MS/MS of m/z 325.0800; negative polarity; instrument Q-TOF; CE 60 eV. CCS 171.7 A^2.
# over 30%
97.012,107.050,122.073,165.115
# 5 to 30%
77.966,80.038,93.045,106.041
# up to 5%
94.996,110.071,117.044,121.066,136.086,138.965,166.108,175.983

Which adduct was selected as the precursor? [M-H]-
Formulas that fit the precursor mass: C13H18N4O2S2 (+0.5 ppm), C15H16ClF5 (+3.7 ppm), C12H22O6S2 (+4.6 ppm), C7H14F4N4O6 (+7.1 ppm); 80 CHNOPSFCl formulas within 10 ppm
So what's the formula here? C13H18N4O2S2
double_bond_equivalents: 7
Give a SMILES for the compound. Cc1ccc(S(=O)(=O)N2CCN(C)C(c3ncc[nH]3)C2)s1
